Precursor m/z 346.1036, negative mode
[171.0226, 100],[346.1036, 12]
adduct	[M-H]-
formula	C14H19F2N3O3S
fragments	171.0226 C6H7N2O2S-
smiles	CS(=O)(=O)c1ccnc(NC(=O)NCCC2CCC(F)(F)C2)c1
instrument	Orbitrap ID-X
collision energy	20% (normalized)
